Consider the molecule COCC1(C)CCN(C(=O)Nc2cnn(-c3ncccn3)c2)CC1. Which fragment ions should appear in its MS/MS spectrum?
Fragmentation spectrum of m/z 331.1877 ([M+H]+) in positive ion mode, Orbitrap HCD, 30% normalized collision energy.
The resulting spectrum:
Abundant [30-100%]: [188.0566 [C8H6N5O+]]
Less abundant [5-30%]: [112.1120 [C7H14N+] 144.1382 [C8H18NO+] 170.1176 [C9H16NO2+]]
Low abundance [0-5%]: [331.1874 [C16H23N6O2+]]
